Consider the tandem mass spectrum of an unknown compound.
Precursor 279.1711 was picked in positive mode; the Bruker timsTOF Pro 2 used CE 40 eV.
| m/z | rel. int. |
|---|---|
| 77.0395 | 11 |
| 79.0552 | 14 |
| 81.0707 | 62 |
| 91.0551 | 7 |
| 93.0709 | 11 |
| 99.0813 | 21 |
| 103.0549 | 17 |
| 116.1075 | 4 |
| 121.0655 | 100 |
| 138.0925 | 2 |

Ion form [M+H]+; neutral M computed as 279.1711 - 1.0073 = 278.1638.
Note: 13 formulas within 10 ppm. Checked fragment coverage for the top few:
C8H22N8OS +0.3 ppm, 46%
C15H22N2O3 +2.8 ppm, 100%
C13H19FN6 -6.1 ppm, 49%
C9H23N6O2P +6.5 ppm, 46%
C8H19FN8O2 +8.4 ppm, 46%
The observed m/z 121.0655 matches C8H9O+, which is contained in C15H22N2O3 and absent from C13H19FN6.
Going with C15H22N2O3 here - most fragments fit it, +2.8 ppm off, RDBE 6.
Which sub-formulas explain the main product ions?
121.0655 C8H9O+, loss of C7H14N2O2
116.1075 C6H14NO+, loss of C9H9NO2
103.0549 C8H7+, loss of C7H16N2O3
99.0813 C6H11O+, loss of C9H12N2O2
93.0709 C7H9+, loss of C8H14N2O3
91.0551 C7H7+, loss of C8H16N2O3; benzyl/tropylium
81.0707 C6H9+, loss of C9H14N2O3
79.0552 C6H7+, loss of C9H16N2O3
77.0395 C6H5+, loss of C9H18N2O3; phenyl
Here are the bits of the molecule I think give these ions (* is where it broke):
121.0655 *CCc1ccccc1O
116.1075 *NC1CCCOCC1
103.0549 *CCc1ccccc1*
99.0813 *C1CCCOCC1
The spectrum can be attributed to 3-[2-(2-hydroxyphenyl)ethyl]-1-(oxepan-4-yl)urea, C15H22N2O3, O=C(NCCc1ccccc1O)NC1CCCOCC1.
